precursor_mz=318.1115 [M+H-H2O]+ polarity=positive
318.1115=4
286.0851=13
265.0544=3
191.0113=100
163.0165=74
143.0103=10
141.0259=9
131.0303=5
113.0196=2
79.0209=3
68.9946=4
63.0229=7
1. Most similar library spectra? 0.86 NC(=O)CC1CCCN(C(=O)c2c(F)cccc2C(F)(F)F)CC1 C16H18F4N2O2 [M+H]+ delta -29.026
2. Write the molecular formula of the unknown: C15H17F4NO3
3. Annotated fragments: 286.0851 C14H12F4NO+, 191.0113 C8H3F4O+, 163.0165 C7H3F4+
4. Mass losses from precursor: CH4O (methanol) to 286.0851
5. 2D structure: COCC1(O)CCN(C(=O)c2cc(C(F)(F)F)ccc2F)CC1
6. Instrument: Orbitrap ID-X, MSn scans merged into one pseudo-MS2
7. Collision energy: stepped or merged NCE 20/30/40/60
